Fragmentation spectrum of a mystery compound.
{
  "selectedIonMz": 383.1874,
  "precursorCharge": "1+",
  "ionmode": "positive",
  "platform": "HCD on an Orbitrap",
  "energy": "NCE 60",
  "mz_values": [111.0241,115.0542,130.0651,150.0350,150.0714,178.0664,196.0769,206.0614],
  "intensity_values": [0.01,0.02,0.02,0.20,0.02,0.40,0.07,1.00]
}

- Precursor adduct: [M+H]+
- Assigned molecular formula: C21H23FN4O2
- Which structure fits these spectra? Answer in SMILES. c1(N2CCCC2=O)ccc(F)c(C(=O)N2CCN(c3cnccc3C)CC2)c1
- Which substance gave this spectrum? 1-{4-fluoro-3-[4-(4-methylpyridin-3-yl)piperazine-1-carbonyl]phenyl}pyrrolidin-2-one
